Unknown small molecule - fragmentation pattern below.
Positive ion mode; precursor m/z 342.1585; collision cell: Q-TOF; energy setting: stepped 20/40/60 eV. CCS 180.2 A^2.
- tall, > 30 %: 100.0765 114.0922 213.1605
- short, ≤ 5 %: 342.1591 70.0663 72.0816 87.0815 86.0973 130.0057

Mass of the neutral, [M+H]+ basis: 342.1585 - 1.0073 = 341.1512 Da
Formula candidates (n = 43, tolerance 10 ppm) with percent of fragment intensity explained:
C15H16FN9 -0.1 ppm, 100%
C16H24ClN3O3 +1.8 ppm, 100%
C17H19N5O3 +7.1 ppm, 100%
Both C16H24ClN3O3 and C15H16FN9 annotate the same product ions, yet the formula is C16H24ClN3O3 (+1.8 ppm, RDBE 6).
Major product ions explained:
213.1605 C11H21N2O2+, loss of C5H4ClNO
114.0922 C6H12NO+, loss of C10H13ClN2O2
100.0765 C5H10NO+, loss of C11H15ClN2O2; methylene-morpholinium
Confirmed: CCC(C)(COc1ncccc1Cl)NC(=O)C1COCCN1C (C16H24ClN3O3).
